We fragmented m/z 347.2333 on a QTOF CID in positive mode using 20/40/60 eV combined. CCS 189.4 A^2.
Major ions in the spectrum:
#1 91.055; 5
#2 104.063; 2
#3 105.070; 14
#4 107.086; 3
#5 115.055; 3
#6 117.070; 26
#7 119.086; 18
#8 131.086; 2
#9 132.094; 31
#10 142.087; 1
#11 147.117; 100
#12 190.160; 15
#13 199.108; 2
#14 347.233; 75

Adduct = [M+H]+
Formula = C20H30N2O3
Smiles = CN(CC(=O)N1CCC(C(=O)O)CC1)Cc1ccc(C(C)(C)C)cc1
